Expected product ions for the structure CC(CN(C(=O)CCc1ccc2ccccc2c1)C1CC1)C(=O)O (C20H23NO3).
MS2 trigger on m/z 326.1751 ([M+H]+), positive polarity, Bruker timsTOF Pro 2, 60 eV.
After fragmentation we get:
* 70.066: 8 [C4H8N+]
* 115.055: 25
* 127.055: 3 [C10H7+]
* 141.071: 100 [C11H9+]
* 153.071: 6 [C12H9+]
* 154.078: 4 [C12H10+]
* 155.086: 9 [C12H11+]
